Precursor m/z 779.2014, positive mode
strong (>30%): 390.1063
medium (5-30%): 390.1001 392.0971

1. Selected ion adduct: [2M+H]+
2. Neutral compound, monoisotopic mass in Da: 389.0980
3. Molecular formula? C17H19N5O2S2
4. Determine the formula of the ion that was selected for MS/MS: C34H39N10O4S4+
5. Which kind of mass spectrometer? Bruker timsTOF Pro 2
6. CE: 20 eV
7. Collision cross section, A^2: 267.1
